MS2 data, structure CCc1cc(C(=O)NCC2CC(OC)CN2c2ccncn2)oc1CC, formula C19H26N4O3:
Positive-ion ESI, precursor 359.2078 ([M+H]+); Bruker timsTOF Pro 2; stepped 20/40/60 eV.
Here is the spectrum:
above 30% of base peak: 151.0762,359.2093 | 5-30%: 120.0565,160.0878,192.1142,235.1201 | below 5%: 95.0861,108.0567,137.0592,203.0936
Ion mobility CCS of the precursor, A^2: 195.2
